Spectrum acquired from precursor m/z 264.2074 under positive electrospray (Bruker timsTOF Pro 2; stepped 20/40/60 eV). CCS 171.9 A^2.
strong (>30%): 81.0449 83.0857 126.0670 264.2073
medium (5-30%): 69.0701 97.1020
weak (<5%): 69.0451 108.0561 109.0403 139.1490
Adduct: [M+H]+
Neutral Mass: 263.1998
Candidate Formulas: C15H25N3O (+1.4 ppm), C12H26FN3O2 (-3.0 ppm), C13H30NO2P (-4.9 ppm), C14H30ClNO (-5.6 ppm), C8H22FN9 (+7.2 ppm)
Formula: C15H25N3O
Fragments: 126.0670 C5H8N3O+; 83.0857 C6H11+; 81.0449 C4H5N2+
Smiles: C1(C)(C)CC(NC(=O)Cn2cccn2)CC(C)(C)C1
